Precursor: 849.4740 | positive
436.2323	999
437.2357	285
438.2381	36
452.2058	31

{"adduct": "[2M+Na]+", "formula": "C22H31N5O3", "precursor_ion": "C44H62N10NaO6+", "fragments": "436.2323 C22H31N5NaO3+", "instrument": "Bruker timsTOF Pro 2", "collision_energy": "20 eV", "ccs": "284.7"}
